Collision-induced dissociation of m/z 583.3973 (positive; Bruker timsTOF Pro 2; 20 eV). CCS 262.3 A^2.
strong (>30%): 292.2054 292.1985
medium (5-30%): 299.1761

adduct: [2M+H]+
formula: C16H25N3O2
